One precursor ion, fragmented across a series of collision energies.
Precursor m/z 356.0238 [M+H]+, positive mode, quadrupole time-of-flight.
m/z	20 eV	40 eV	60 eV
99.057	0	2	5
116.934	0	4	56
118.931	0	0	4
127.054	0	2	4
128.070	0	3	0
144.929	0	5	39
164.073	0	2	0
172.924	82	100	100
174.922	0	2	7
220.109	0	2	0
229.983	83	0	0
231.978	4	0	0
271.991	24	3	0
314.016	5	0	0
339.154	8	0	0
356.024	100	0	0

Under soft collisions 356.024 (C13H15BrN3O4+) leads; under hard collisions 172.924 (C5H2BrO2+) leads.
formula	C13H14BrN3O4
smiles	Cc1nnc(C2CN(C(=O)c3coc(Br)c3)CC(C)O2)o1
